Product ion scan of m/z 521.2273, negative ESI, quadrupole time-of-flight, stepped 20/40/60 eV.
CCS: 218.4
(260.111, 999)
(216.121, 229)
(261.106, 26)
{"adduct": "[2M-H]-", "formula": "C12H17F2NO3", "smiles": "O=C(O)C1CCCN(C(=O)C2(C(F)F)CCC2)C1"}
